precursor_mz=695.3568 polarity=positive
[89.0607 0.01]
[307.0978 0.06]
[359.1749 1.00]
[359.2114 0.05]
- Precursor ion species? [2M+Na]+
- Based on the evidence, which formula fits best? C21H24N2O2
- Which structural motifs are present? amide; benzene ring
- Write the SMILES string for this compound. NC(=O)c1cccc(C(=O)NCC2(c3ccccc3)CCCCC2)c1
- Which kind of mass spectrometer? Bruker timsTOF Pro 2
- Which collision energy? 60 eV
- Collision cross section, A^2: 254.7
